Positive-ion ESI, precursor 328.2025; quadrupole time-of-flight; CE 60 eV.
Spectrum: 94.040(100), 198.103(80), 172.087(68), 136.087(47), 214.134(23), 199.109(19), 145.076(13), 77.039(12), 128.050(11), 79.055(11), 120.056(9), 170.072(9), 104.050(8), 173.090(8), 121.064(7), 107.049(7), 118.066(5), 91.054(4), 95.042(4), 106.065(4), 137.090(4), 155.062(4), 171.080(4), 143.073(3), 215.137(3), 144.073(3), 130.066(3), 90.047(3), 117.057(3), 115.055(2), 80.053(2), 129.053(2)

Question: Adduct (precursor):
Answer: [M+H]+
Question: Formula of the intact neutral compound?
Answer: C19H25N3O2
Question: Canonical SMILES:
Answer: CC(C)c1cc(NC(=O)C(OC2CCCC2)c2ccccc2)[nH]n1
